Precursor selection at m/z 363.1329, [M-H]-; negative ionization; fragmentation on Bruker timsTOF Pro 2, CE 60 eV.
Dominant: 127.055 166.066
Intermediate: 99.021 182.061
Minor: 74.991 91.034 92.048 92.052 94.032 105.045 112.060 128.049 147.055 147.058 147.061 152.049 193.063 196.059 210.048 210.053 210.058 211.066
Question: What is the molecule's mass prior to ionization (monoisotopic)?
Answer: 364.1399
Question: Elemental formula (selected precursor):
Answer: C19H18F3N2O2-
Question: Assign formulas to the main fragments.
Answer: 182.061 C12H8NO-; 166.066 C12H8N-; 147.055 C8H7N2O-; 127.055 C10H7-; 99.021 C3H3N2O2-
Question: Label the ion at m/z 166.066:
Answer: C12H8N-
Question: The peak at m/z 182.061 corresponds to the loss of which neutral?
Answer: C7H10F3NO
Question: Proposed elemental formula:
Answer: C19H19F3N2O2
Question: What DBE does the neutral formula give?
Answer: 10
Question: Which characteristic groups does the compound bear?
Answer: amide; benzene ring; piperidine; trifluoromethyl
Question: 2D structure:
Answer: O=C(NCC(=O)N1CCCC(C(F)(F)F)C1)c1ccc2ccccc2c1
